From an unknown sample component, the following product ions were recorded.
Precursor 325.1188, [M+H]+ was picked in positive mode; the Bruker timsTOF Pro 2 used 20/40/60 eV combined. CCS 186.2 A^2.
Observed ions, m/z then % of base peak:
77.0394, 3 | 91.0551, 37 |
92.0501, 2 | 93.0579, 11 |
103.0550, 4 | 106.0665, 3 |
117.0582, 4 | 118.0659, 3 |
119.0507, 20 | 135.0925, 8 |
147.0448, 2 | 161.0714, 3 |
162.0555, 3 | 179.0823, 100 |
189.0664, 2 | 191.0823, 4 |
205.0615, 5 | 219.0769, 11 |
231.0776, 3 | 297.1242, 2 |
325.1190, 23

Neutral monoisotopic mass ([M+H]+): 325.1188 - 1.0073 = 324.1115 Da
Accurate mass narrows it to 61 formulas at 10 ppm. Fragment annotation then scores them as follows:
C11H16N8O2S -0.5 ppm, 100%
C18H16N2O4 +1.6 ppm, 100%
C15H17FN2O5 -1.9 ppm, 100%
C13H17ClN6O2 +4.2 ppm, 100%
Fragment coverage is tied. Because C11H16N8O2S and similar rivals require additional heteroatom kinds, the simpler C18H16N2O4 is chosen (+1.6 ppm; RDBE 12).
Here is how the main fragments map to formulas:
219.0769 C11H11N2O3+, loss of C7H6O
205.0615 C10H9N2O3+, loss of C8H8O
179.0823 C9H11N2O2+, loss of C9H6O2
135.0925 C8H11N2+, loss of C10H6O4
119.0507 C8H7O+, loss of C10H10N2O3
93.0579 C6H7N+, loss of C12H10NO4
91.0551 C7H7+, loss of C11H10N2O4; benzyl/tropylium
These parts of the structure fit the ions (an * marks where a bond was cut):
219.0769 *C(*)C(=O)Nc1cccc(N2CCOC2=O)c1
205.0615 *C(=O)Nc1cccc(N2CCOC2=O)c1
179.0823 *Nc1cccc(N2CCOC2=O)c1
119.0507 *C1Cc2ccccc2O1
Annotation: O=C(Nc1cccc(N2CCOC2=O)c1)C1Cc2ccccc2O1, C18H16N2O4
